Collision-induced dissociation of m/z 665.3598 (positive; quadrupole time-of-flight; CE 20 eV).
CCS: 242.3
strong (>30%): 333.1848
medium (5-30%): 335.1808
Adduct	[2M+H]+
Neutral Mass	332.1770
Formula	C15H28N2O4S
